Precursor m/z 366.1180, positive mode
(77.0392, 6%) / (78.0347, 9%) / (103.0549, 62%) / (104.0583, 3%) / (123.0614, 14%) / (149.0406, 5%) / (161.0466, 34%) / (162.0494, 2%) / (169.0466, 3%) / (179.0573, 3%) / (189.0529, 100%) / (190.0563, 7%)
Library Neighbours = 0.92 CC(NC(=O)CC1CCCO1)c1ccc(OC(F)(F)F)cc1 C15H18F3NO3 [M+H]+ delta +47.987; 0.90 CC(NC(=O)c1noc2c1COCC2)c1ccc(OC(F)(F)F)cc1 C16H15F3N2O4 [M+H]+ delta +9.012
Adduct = [M+H]+
Formula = C16H14F3N5O2
Precursor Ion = C16H15F3N5O2+
Fragments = 189.0529 C9H8F3O+
Smiles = Cn1nnc2c(C(=O)NCCc3ccc(OC(F)(F)F)cc3)ccnc21
Instrument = Bruker timsTOF Pro 2
Collision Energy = 40 eV
Ccs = 172.8
